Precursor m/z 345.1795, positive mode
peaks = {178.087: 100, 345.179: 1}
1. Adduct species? [M+H]+
2. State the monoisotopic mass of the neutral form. 344.1712
3. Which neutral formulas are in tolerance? C12H29N2O7P (+2.9 ppm), C17H23F3N2O2 (+3.1 ppm), C10H26FN6O4P (-4.3 ppm), C14H27F3N2O2S (-6.7 ppm); 49 CHNOPSFCl formulas within 10 ppm
4. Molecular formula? C17H23F3N2O2
5. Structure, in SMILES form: COc1ccc(CNC2CCC(C(F)(F)F)CC2)cc1NC(C)=O
6. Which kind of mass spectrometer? Bruker timsTOF Pro 2
7. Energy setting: 20 eV
8. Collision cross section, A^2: 183.6
